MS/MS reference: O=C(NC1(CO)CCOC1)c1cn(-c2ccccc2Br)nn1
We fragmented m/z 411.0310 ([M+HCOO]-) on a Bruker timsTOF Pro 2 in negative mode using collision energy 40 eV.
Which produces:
MZ	norm. int.	annotation
78.9173	100.0	Br-
166.0500	14.6
169.9582	15.9
169.9623	13.5
193.9591	55.7
194.9667	15.0
